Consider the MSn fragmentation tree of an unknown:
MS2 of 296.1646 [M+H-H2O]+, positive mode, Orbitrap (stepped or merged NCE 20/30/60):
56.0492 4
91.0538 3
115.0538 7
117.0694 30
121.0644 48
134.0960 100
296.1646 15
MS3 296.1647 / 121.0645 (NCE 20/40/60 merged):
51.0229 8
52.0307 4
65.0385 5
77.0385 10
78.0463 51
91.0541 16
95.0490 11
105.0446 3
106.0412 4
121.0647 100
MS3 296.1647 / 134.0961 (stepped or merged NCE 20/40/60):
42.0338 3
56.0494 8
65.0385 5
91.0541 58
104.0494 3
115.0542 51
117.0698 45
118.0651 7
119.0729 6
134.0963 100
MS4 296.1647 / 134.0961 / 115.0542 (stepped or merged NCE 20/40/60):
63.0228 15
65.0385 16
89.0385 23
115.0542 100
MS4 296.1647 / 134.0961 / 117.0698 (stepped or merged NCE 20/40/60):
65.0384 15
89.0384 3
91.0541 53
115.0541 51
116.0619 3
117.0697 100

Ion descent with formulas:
C19H22NO2+, minus C11H13NO gives C8H9O+
C19H22NO2+, minus C10H10O2 gives C9H12N+, minus H5N gives C9H7+
C19H22NO2+, minus C10H10O2 gives C9H12N+, minus H3N gives C9H9+
State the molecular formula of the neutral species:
C19H23NO3
Structural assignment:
COc1ccc(CCC(=O)NCC(C)(O)c2ccccc2)cc1
